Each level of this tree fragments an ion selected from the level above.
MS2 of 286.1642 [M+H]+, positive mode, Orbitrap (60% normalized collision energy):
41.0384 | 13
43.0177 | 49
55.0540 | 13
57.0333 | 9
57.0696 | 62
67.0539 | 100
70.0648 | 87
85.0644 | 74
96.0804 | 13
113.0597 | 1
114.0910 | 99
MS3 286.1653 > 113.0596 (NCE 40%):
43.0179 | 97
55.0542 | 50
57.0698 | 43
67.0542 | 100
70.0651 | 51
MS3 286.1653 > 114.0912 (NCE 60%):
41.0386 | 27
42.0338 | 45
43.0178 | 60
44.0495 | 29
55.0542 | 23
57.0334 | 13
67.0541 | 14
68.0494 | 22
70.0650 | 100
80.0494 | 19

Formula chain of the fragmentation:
C14H24NO5+ -(C8H15NO3)-> C6H9O2+
C14H24NO5+ -(C8H12O4)-> C6H12NO+
1. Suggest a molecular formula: C14H23NO5
2. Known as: 3-[1-(oxan-3-yl)-N-[(oxolan-2-yl)methyl]formamido]propanoic acid
3. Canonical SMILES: C(=O)(O)CCN(CC1CCCO1)C(=O)C1CCCOC1
